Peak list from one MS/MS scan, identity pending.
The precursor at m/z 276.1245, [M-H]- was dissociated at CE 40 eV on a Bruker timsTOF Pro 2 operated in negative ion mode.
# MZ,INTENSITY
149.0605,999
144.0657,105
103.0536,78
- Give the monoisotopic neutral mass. 277.1314
- Precursor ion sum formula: C15H18NO4-
- Which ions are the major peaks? 144.0657 C6H10NO3-, 103.0536 C8H7-
- formula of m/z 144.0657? C6H10NO3-
- Going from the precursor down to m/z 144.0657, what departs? C9H8O
- Proposed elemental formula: C15H19NO4
- Hydrogen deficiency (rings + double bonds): 7
- Does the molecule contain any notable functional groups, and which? carboxylic acid; amide; benzene ring; morpholine
- Structure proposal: O=C(O)CC1CN(C(=O)CCc2ccccc2)CCO1
